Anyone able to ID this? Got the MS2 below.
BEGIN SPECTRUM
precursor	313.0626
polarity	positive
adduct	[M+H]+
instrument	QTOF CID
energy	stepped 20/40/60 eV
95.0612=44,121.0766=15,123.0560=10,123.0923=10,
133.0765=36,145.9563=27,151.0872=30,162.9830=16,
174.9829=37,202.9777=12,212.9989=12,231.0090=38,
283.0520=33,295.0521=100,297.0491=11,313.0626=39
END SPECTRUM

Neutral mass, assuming [M+H]+: 313.0626 - 1.0073 = 312.0553 Da.
Searched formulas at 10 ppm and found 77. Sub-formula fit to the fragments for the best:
C13H14Cl2N4O +2.7 ppm, 97%
C12H14ClN4O2P +3.3 ppm, 97%
C8H13FN4O6S +4.3 ppm, 97%
C11H10ClFN6O2 +4.9 ppm, 97%
Candidate C13H14Cl2N4O preferred (+2.7 ppm, RDBE 8); candidates such as C12H14ClN4O2P achieve the same coverage only with more heteroatom kinds.
Peak-by-peak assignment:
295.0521 C13H13Cl2N4+, loss of water (H2O)
231.0090 C9H9Cl2N2O+, loss of C4H6N2
174.9829 C6H5Cl2N2+, loss of C7H10N2O
133.0765 C8H9N2+, loss of C5H6Cl2N2O
95.0612 C5H7N2+, loss of C8H8Cl2N2O
Each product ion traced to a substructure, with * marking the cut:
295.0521 *CCC(Nc1ncc(Cl)cc1Cl)C(*)c1cnn(C)c1
231.0090 *C1OCCC1Nc1ncc(Cl)cc1Cl
174.9829 *C(*)Nc1ncc(Cl)cc1Cl
95.0612 *C(*)c1cnn(C)c1
The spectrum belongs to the C13H14Cl2N4O compound Cn1cc(C2OCCC2Nc2ncc(Cl)cc2Cl)cn1.
